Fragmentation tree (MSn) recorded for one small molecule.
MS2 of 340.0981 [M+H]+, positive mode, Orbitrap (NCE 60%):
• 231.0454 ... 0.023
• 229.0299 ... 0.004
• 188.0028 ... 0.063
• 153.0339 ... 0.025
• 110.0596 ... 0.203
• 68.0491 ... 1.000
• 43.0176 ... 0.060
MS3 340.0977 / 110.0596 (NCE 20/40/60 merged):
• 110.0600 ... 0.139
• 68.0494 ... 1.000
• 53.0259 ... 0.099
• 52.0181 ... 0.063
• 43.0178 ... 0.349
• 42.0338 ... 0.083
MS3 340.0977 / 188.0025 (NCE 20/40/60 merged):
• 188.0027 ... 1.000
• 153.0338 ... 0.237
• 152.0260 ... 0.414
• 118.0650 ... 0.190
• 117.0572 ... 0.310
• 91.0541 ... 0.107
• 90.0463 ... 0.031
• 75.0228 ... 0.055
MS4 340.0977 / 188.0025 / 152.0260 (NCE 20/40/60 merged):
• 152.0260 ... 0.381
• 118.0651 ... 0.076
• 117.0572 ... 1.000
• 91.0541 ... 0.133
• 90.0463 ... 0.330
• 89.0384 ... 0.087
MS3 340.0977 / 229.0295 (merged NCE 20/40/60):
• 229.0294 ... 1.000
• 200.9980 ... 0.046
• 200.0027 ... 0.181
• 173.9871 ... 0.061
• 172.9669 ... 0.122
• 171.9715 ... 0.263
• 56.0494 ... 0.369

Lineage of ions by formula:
C16H20Cl2N3O+, minus C10H12Cl2N2 gives C6H8NO+
C16H20Cl2N3O+, minus C8H12N2O gives C8H8Cl2N+, minus ClH gives C8H7ClN+
C16H20Cl2N3O+, minus C6H9NO gives C10H11Cl2N2+
Q: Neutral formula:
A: C16H19Cl2N3O
Q: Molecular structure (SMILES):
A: Cc1noc(C)c1CN1CCN(c2cccc(Cl)c2Cl)CC1
Q: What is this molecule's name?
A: 1-(2,3-dichlorophenyl)-4-[(3,5-dimethyl-1,2-oxazol-4-yl)methyl]piperazine
